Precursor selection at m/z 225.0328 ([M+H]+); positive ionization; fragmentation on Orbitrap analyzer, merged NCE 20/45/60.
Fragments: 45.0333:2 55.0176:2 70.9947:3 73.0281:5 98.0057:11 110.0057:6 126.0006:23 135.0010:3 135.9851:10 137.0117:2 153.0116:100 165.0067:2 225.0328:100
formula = C9H8N2O3S
smiles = O=C(O)CCn1cnc2ccsc2c1=O
